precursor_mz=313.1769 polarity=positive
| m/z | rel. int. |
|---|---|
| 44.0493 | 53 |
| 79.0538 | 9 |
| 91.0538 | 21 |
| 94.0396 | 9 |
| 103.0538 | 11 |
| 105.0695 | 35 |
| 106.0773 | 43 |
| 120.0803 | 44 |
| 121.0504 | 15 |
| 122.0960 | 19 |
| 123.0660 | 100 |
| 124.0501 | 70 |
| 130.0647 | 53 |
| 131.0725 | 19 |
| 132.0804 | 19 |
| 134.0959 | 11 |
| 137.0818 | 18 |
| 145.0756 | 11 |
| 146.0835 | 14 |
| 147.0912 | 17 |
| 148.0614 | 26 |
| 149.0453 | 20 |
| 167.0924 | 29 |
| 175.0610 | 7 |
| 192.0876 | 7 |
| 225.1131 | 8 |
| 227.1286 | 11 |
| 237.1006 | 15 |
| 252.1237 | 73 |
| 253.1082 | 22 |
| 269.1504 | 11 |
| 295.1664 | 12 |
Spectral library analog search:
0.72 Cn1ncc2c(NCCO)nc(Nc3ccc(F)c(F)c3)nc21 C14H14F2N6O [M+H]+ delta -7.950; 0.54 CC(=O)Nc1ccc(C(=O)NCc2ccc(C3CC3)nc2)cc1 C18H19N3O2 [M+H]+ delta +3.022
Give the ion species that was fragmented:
[M+H]+
Empirical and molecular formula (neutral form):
C16H20N6O
What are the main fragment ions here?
252.1237 C14H14N5+, 148.0614 C6H6N5+, 122.0960 C8H12N+, 120.0803 C8H10N+, 106.0773 C8H10+, 105.0695 C8H9+, 91.0538 C7H7+, 44.0493 C2H6N+
Structural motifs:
alcohol; aniline nitrogen; benzene ring; pyrazole; pyrimidine
Structure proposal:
Cc1cc(C)cc(Nc2nc(NCCO)c3cnn(C)c3n2)c1
Chemical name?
2-((6-((3,5-dimethylphenyl)amino)-1-methyl-1H-pyrazolo[3,4-d]pyrimidin-4-yl)amino)ethanol
Instrument:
Orbitrap ID-X
Energy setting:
60% (normalized)
